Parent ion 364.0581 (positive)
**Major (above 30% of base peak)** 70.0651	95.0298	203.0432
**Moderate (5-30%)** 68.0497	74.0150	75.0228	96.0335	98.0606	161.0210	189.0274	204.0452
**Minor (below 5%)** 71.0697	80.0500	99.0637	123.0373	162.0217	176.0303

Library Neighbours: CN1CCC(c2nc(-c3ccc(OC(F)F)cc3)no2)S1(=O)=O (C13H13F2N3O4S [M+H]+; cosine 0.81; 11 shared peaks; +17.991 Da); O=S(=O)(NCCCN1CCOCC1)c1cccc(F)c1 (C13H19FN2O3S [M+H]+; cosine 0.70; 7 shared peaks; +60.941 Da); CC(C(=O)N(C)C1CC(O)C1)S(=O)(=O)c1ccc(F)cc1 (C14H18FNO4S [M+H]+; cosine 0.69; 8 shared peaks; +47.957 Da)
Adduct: [M+H]+
Neutral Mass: 363.0501
Formula: C13H12F3N3O4S
Precursor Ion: C13H13F3N3O4S+
Groups: sulfonamide; benzene ring; trifluoromethyl
Smiles: C1CN(C)S(=O)(=O)C1c1nc(-c2ccc(OC(F)(F)F)cc2)no1
Instrument: Bruker timsTOF Pro 2
Collision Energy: 60 eV
Ccs: 177.4
